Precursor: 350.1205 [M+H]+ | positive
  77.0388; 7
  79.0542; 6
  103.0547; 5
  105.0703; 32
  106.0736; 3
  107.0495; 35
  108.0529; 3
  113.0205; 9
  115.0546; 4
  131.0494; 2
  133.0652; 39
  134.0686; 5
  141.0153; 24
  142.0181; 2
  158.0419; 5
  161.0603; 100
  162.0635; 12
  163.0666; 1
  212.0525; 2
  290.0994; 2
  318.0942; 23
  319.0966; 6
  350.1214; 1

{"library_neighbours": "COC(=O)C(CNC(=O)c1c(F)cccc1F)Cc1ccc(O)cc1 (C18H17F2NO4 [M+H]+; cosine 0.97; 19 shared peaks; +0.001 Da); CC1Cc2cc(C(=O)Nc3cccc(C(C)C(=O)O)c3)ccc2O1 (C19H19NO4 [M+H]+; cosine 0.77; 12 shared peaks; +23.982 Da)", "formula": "C18H17F2NO4", "diagnostic_ions": "107.0495 = hydroxybenzyl, 77.0388 = phenyl", "smiles": "COC(=O)C(CNC(=O)c1ccc(F)c(F)c1)Cc1ccc(O)cc1", "instrument": "Bruker timsTOF Pro 2", "collision_energy": "20/40/60 eV combined", "ccs": "173.9"}
